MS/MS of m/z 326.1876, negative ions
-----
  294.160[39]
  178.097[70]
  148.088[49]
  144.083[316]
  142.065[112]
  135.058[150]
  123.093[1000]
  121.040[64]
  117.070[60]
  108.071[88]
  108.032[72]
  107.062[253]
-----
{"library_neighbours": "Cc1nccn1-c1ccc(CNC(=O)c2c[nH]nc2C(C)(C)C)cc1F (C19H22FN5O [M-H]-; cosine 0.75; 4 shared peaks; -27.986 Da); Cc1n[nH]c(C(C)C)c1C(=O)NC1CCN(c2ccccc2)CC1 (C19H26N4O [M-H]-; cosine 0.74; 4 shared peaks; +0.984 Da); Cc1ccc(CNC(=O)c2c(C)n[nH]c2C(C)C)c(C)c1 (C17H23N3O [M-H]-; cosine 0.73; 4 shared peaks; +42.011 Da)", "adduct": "[M-H]-", "neutral_mass": "327.1947", "formula": "C19H25N3O2", "fragments": "144.083 C10H10N-; 142.065 C10H8N-; 135.058 C7H7N2O-; 123.093 C7H11N2-; 107.062 C6H7N2-", "smiles": "CC(C)(C)c1n[nH]cc1C(=O)N1CCC(CO)(c2ccccc2)C1", "instrument": "Bruker timsTOF Pro 2", "collision_energy": "60 eV", "ccs": "183.3"}
